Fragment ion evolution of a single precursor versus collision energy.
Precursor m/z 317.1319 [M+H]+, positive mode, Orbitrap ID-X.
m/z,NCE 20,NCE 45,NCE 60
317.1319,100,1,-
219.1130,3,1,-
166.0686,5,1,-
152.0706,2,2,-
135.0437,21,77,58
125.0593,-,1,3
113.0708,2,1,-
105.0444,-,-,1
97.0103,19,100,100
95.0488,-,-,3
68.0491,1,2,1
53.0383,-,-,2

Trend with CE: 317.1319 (C17H21N2O2S+) dominant early, 97.0103 (C5H5S+) dominant late.
FORMULA: C17H20N2O2S
SMILES: COc1ccc(C(=O)NC2CCN(Cc3ccsc3)C2)cc1
NAME: 4-methoxy-N-{1-[(thiophen-3-yl)methyl]pyrrolidin-3-yl}benzamide
